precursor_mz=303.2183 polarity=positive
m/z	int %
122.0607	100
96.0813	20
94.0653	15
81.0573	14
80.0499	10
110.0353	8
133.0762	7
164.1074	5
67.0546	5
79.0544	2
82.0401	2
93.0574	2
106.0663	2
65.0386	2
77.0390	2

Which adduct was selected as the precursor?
[M+H]+
Predicted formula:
C17H26N4O
Which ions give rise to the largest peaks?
164.1074 C10H14NO+; 133.0762 C8H9N2+; 122.0607 C7H8NO+; 110.0353 C4H4N3O+; 96.0813 C6H10N+; 94.0653 C6H8N+
SMILES:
Cc1cc(C(=O)Nc2cnn(CC(C)C)c2)c(C)n1C(C)C
Which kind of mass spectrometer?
Bruker timsTOF Pro 2
Collision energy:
60 eV
Collision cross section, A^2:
185.9
